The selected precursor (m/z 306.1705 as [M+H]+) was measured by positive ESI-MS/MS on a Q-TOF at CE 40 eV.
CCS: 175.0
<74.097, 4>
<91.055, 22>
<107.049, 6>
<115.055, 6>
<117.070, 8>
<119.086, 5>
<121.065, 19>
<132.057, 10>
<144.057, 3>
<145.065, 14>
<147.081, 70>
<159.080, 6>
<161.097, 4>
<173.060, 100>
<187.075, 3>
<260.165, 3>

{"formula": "C17H23NO4", "diagnostic_ions": "91.055 = benzyl/tropylium", "smiles": "CCCCN1C(=O)CCC(C(=O)O)C1c1ccc(OC)cc1"}
